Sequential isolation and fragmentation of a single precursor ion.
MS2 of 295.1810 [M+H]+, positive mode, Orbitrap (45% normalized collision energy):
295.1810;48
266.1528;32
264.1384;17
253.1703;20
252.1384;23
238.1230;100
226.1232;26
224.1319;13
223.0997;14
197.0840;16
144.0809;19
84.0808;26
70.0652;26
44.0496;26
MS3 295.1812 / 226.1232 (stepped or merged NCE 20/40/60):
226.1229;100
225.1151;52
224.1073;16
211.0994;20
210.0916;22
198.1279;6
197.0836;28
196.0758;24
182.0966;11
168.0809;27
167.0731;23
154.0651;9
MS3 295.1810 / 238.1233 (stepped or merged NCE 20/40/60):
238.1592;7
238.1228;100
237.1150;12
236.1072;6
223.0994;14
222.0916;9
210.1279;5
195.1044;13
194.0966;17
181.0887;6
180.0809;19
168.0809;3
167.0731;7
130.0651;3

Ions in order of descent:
C19H23N2O+, minus C4H7N gives C15H16NO+
C19H23N2O+, minus C3H7N gives C16H16NO+
FORMULA	C19H22N2O
CLASS	Eburnan-type alkaloids
NP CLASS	Alkaloids / Tryptophan alkaloids / Aspidosperma type
SMILES	CCC12CCCN3CCc4c(n(c5ccccc45)C(=O)C1)C32
NAME	eburnamonine
